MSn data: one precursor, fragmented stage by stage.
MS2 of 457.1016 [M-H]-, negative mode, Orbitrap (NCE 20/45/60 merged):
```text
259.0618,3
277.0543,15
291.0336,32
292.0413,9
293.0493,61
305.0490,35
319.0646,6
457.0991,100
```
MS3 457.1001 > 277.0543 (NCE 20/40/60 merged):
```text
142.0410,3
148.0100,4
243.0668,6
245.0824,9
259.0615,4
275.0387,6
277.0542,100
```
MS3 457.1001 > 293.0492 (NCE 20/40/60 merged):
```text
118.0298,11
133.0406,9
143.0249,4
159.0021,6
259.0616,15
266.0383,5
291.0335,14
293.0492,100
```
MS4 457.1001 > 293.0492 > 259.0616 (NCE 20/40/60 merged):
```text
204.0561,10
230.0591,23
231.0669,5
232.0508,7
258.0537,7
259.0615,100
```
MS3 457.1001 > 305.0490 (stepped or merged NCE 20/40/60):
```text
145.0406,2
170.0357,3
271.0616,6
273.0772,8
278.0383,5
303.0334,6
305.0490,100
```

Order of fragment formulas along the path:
C21H21N4O4S2- -(C6H12O3S)-> C15H9N4OS- -(H2S)-> C15H7N4O-
C21H21N4O4S2- -(C5H12O3S)-> C16H9N4OS-
formula: C21H22N4O4S2
class: Diazanaphthalenes / Benzodiazines
smiles: CC(C)(C)S(=O)(=O)c1cc2c(Nc3ccc4scnc4c3)ncnc2cc1OCCO
name: RIP2 kinase inhibitor 1
